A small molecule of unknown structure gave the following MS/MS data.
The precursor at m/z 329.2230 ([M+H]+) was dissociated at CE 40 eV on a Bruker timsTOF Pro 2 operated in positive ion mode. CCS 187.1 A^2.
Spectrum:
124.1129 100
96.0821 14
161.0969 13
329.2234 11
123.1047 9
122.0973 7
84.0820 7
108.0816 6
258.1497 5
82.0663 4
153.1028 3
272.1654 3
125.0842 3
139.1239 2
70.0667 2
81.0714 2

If [M+H]+ is correct, the neutral compound is 329.2230 - 1.0073 = 328.2157 Da.
Within 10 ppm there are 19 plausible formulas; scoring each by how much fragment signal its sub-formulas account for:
C13H28N8S -0.1 ppm, 89%
C20H28N2O2 +2.0 ppm, 98%
C15H29ClN6 +4.6 ppm, 96%
C13H25FN8O +6.7 ppm, 98%
Fragment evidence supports C20H28N2O2 and C13H25FN8O equally; accepted formula C20H28N2O2 at +2.0 ppm with RDBE 8.
Explaining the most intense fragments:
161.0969 C11H13O+, loss of C9H16N2O
124.1129 C8H14N+, loss of C12H15NO2
123.1047 C8H13N+, loss of C12H16NO2
122.0973 C8H12N+, loss of C12H17NO2
96.0821 C6H10N+, loss of C14H19NO2
Which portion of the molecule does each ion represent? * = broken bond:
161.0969 *COc1cccc2c1CCCC2
124.1129 *C1CCN(C2CC2)CC1
123.1047 *C1CCN(C2CC2)CC1
122.0973 *C1CCN(C2CC2)CC1
It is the C20H28N2O2 compound drawn as O=C(COc1cccc2c1CCCC2)NC1CCN(C2CC2)CC1.
